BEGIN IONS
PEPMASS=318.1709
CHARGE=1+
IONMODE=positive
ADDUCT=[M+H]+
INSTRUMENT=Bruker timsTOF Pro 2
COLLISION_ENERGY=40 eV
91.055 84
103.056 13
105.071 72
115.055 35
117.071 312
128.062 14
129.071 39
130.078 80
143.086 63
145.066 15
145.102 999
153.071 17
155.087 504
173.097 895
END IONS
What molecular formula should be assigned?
C18H23NO4
Proposed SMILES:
CC1(C(=O)O)CN(C(=O)c2cccc3c2CCCCC3)CCO1
Which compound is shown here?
2-methyl-4-{6,7,8,9-tetrahydro-5H-benzo[7]annulene-1-carbonyl}morpholine-2-carboxylic acid
